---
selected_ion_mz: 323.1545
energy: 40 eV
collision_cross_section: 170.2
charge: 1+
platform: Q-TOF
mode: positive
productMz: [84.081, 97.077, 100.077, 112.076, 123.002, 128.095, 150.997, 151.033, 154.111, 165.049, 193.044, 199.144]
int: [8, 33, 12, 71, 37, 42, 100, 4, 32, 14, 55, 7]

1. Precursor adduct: [M+H]+
2. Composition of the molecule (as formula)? C15H22N4O2S
3. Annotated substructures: alcohol; tertiary amine; piperazine; thiophene
4. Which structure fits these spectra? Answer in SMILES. c1(-c2cccs2)noc(CCCN2CCN(CCO)CC2)n1
